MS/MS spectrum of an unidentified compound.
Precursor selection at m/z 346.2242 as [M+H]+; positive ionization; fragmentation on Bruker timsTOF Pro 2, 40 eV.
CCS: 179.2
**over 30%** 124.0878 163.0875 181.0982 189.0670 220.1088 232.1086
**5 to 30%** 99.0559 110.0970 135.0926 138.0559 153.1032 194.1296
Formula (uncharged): C18H27N5O2. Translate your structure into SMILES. CN1C(=O)CCC(C(=O)NCCN2CC=CCC2)C1c1nccn1C.
